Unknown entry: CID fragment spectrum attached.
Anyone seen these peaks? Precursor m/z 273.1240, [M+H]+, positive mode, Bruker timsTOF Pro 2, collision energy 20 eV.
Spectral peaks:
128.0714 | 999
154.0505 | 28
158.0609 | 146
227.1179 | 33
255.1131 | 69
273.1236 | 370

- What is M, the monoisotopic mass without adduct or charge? 272.1161
- Formula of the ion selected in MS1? C15H17N2O3+
- Annotate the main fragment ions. 255.1131 C15H15N2O2+, 227.1179 C14H15N2O+, 158.0609 C10H8NO+, 128.0714 C6H10NO2+
- The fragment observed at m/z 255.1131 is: C15H15N2O2+
- What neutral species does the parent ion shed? H2O (water) to 255.1131, CH2O2 (formic acid (or H2O + CO)) to 227.1179
- Deduce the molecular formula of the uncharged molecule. C15H16N2O3
- Index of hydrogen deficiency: 9
- Functional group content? carboxylic acid; tertiary amine; benzene ring; pyrrolidine
- Proposed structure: O=C(O)C1CCN(Cc2cc(-c3ccccc3)no2)C1
